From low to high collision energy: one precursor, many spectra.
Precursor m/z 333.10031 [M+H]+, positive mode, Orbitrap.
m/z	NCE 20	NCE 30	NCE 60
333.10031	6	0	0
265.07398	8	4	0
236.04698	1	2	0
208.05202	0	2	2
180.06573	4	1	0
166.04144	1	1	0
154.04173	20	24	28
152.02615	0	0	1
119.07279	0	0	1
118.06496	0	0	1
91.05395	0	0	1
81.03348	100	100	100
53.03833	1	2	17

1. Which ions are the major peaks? 154.04173 C8H9ClN+, 81.03348 C5H5O+, 53.03833 C4H5+
2. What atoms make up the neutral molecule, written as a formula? C17H17ClN2O3
3. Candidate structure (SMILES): Cc1ccc(N2CC(C(=O)NCc3ccco3)CC2=O)cc1Cl
